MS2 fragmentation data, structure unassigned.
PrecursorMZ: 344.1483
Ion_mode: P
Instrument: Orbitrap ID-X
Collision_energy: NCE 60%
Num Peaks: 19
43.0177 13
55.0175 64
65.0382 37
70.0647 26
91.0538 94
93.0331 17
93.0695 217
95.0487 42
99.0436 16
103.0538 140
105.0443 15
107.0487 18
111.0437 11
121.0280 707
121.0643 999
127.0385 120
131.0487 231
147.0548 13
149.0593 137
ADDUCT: [M+H]+
NEUTRAL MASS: 343.1420
PRECURSOR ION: C19H22NO5+
FRAGMENTS: 131.0487 C9H7O+; 121.0643 C8H9O+; 121.0280 C7H5O2+
DIAGNOSTIC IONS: 70.0647 = pyrrolinium (proline/pyrrolidine immonium)
FORMULA: C19H21NO5
RDBE: 10
GROUPS: amide, benzene ring, pyrrolidine
SMILES: CCOc1ccccc1C(=O)N1CCC(Oc2cc(C)oc(=O)c2)C1
